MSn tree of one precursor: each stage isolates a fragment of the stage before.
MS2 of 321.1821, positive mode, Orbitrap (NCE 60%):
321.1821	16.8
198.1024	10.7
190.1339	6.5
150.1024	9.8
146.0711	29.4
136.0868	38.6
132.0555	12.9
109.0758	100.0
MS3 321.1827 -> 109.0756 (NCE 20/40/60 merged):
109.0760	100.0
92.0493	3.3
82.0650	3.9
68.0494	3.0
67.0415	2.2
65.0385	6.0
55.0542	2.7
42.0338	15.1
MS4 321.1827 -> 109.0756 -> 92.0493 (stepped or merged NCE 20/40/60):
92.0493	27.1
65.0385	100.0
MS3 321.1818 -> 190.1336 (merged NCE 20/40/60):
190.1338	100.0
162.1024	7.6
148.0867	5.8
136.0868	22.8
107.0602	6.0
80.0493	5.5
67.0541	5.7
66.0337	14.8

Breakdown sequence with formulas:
C18H21N6+ -(C12H12N4)-> C6H9N2+ -(H3N)-> C6H6N+
C18H21N6+ -(C7H5N3)-> C11H16N3+
1. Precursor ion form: [M+H]+
2. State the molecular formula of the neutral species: C18H20N6
3. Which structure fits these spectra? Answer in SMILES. Cc1ncnc(N2CC3CN(c4cccc(C#N)n4)CC3C2)c1C
